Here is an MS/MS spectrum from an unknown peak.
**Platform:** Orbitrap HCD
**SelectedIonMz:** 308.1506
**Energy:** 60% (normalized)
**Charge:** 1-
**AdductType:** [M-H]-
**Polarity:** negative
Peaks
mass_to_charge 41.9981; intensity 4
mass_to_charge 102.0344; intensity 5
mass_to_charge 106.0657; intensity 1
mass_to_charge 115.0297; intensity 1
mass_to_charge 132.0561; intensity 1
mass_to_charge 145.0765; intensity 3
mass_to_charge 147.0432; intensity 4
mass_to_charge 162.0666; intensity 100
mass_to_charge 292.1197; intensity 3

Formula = C17H19N5O
Smiles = Cc1c(NC(=O)c2cc(C#N)cc(N(C)C)c2)n[nH]c1C1CC1
